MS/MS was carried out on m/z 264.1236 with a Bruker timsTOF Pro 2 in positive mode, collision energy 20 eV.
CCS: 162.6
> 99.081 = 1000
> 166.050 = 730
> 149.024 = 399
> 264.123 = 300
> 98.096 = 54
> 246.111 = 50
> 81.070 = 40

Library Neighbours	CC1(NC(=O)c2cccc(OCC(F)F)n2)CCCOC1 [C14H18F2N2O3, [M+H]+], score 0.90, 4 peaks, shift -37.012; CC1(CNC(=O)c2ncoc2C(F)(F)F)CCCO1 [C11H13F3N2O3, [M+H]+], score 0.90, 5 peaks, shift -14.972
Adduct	[M+H]+
Neutral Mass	263.1158
Candidate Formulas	C14H17NO4 (+2.1 ppm), C8H18N5O3P (+6.1 ppm), C9H17F4NO3 (+7.1 ppm), C12H14FN5O (-7.3 ppm); 15 CHNOPSFCl formulas within 10 ppm
Formula	C14H17NO4
Fragments	166.050 C8H8NO3+, 149.024 C8H5O3+, 99.081 C6H11O+
Groups	carboxylic acid; amide; benzene ring
Smiles	CC1(CNC(=O)c2cccc(C(=O)O)c2)CCCO1
